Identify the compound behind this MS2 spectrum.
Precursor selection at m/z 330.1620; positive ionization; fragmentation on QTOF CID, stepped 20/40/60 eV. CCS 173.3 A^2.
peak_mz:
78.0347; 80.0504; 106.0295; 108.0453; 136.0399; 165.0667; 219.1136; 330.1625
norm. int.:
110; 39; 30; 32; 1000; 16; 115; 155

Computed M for [M+H]+: 330.1620 - 1.0073 = 329.1547
Mass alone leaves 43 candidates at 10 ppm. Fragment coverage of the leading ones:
C11H20FN9S +0.3 ppm, 100%
C18H20FN3O2 +2.3 ppm, 100%
C10H19N9O4 -3.9 ppm, 100%
C18H20FN3O2 or C10H19N9O4? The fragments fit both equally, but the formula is C18H20FN3O2 (+2.3 ppm, RDBE 10).
Assign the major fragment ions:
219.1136 C12H15N2O2+, loss of C6H6FN
136.0399 C7H6NO2+, loss of C11H15FN2
The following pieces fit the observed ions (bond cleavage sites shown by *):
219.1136 *C1CCN(C(=O)c2cccnc2OC)CC1
136.0399 *C(=O)c1cccnc1OC
Taken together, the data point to N-(4-fluorophenyl)-1-(2-methoxypyridine-3-carbonyl)piperidin-4-amine (C18H20FN3O2; COc1ncccc1C(=O)N1CCC(Nc2ccc(F)cc2)CC1).
